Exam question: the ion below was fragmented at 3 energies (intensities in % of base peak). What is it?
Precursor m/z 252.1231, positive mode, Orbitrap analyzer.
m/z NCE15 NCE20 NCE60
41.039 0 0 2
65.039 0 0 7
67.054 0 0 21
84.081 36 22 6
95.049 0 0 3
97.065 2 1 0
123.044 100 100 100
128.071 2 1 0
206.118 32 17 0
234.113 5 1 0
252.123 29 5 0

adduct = [M+H]+
fragments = 206.118 C12H16NO2+, 123.044 C7H7O2+, 84.081 C5H10N+, 67.054 C5H7+
formula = C13H17NO4
smiles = Cc1cc(C)c(C(=O)N2CCCCC2C(=O)O)o1
